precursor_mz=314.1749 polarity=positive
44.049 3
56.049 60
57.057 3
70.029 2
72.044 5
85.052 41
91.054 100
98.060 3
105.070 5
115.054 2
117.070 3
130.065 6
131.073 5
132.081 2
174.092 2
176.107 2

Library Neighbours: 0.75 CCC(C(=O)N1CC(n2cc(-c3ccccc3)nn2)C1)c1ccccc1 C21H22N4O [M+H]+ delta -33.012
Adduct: [M+H]+
Formula: C19H23NO3
Fragments: 130.065 C9H8N+; 91.054 C7H7+; 85.052 C4H7NO+; 72.044 C3H6NO+; 56.049 C3H6N+
Class: Benzenoids / Phenol ethers
Smiles: c1(OC(c2ccccc2)C2CNCCO2)ccccc1OCC
Name: Reboxetine
Instrument: Orbitrap ID-X
Collision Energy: NCE 60%
